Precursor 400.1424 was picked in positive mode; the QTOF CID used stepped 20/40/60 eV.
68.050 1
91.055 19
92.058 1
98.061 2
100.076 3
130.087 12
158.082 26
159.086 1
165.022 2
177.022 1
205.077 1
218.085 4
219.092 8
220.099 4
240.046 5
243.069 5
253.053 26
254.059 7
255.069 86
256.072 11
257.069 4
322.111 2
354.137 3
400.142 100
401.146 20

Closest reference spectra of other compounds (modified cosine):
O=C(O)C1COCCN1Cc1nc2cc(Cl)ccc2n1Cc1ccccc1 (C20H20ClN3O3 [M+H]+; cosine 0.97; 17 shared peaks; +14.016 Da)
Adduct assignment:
[M+H]+
Computed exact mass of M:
399.1350
From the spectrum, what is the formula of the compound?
C21H22ClN3O3
Fragment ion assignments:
255.069 C15H12ClN2+, 253.053 C15H10ClN2+, 158.082 C7H12NO3+, 130.087 C6H12NO2+, 91.055 C7H7+
Functional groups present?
carboxylic acid; methoxy; tertiary amine; benzene ring; pyrrolidine; imidazole; aryl chloride
Translate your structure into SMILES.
COC1CC(C(=O)O)N(Cc2nc3cc(Cl)ccc3n2Cc2ccccc2)C1
